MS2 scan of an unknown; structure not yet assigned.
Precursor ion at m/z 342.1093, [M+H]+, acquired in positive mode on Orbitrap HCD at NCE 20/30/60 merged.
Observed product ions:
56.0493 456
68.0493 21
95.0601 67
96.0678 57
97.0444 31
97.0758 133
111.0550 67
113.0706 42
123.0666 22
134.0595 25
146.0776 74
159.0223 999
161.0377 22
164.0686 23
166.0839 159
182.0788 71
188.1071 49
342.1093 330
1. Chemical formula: C12H18F3N3O3S
2. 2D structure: Cc1c(S(=O)(=O)N2CCCC(O)(C(F)(F)F)CC2)cnn1C
